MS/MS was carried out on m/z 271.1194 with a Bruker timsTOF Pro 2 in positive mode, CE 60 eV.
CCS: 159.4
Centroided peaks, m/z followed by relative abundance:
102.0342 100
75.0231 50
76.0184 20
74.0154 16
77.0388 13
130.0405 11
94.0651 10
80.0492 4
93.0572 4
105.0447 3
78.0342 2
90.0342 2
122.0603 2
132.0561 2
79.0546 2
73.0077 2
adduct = [M+H]+
candidate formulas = C6H16ClFN8O (+0.6 ppm), C14H14N4O2 (+1.7 ppm), C8H20Cl2N6 (-1.9 ppm), C9H14F4N4O (+6.5 ppm); 22 CHNOPSFCl formulas within 10 ppm
formula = C14H14N4O2
diagnostic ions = 77.0388 = phenyl
rdbe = 10
smiles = O=C(c1nnc2ccccc2n1)N1CC(O)C2(CC2)C1
